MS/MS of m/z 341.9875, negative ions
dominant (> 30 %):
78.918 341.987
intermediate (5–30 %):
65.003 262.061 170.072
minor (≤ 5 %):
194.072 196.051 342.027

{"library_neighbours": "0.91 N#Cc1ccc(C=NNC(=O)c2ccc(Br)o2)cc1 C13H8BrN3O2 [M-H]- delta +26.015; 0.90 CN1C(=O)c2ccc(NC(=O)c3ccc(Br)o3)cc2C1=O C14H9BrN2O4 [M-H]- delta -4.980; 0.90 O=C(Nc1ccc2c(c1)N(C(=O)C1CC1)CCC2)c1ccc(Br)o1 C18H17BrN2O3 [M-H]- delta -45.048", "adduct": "[M-H]-", "formula": "C15H10BrN3O2", "precursor_ion": "C15H9BrN3O2-", "fragments": "262.061 C15H8N3O2-, 170.072 C10H8N3-, 78.918 Br-, 65.003 C4HO-", "groups": "amide, benzene ring, furan, pyrimidine, aryl bromide", "smiles": "O=C(Nc1cnc(-c2ccccc2)nc1)c1ccc(Br)o1", "instrument": "Orbitrap ID-X", "collision_energy": "NCE 20/30/60 merged"}
